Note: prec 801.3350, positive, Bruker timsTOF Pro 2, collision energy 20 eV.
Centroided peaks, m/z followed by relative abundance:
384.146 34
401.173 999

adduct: [2M+H]+
formula: C22H20N6O2
precursor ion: C44H41N12O4+
fragments: 401.173 C22H21N6O2+; 384.146 C22H18N5O2+
smiles: NC(=O)c1cnn2c(C(=O)N(CCc3ccccc3)Cc3cccnc3)ccnc12
